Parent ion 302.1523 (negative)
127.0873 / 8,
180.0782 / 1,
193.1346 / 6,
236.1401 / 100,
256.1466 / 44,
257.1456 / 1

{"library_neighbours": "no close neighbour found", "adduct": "[M+HCOO]-", "formula": "C12H20FN3O2", "fragments": "256.1466 C12H19FN3O2-, 236.1401 C12H18N3O2-, 127.0873 C6H11N2O-", "groups": "lactam, urea, piperazine", "smiles": "CCN1CCN(C(=O)NC2CC(C)(F)C2)CC1=O", "instrument": "Bruker timsTOF Pro 2", "collision_energy": "20 eV", "ccs": "182.3"}
